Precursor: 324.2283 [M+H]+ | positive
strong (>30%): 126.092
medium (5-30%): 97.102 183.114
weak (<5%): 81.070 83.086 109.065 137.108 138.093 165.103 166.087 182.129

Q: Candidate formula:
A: C17H29N3O3
Q: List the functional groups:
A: amide
Q: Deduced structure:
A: NC(=O)CNC(=O)C1CCC(NC(=O)CC2CCCCC2)CC1
Q: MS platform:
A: Bruker timsTOF Pro 2
Q: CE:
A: 40 eV
Q: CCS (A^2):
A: 186.0
